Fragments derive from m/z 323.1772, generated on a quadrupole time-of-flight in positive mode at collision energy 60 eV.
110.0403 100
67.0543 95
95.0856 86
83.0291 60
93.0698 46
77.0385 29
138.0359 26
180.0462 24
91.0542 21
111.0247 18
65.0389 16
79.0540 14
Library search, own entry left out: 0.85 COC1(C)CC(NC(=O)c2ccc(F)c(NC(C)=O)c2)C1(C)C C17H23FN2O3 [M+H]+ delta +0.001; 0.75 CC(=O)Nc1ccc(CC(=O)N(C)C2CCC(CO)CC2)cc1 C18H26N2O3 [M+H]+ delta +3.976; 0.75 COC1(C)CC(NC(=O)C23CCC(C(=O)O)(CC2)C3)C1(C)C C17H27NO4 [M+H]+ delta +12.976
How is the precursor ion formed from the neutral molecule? [M+H]+
Neutral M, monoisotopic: 322.1693
Top-ranked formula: C17H23FN2O3
Which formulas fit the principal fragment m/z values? 180.0462 C9H7FNO2+, 138.0359 C7H5FNO+, 110.0403 C6H5FN+, 95.0856 C7H11+, 93.0698 C7H9+, 91.0542 C7H7+, 77.0385 C6H5+, 67.0543 C5H7+
Which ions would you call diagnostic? 77.0385 = phenyl
Top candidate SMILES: N(C(C)=O)c1ccc(F)c(C(=O)NC2CC(C)(OC)C2(C)C)c1
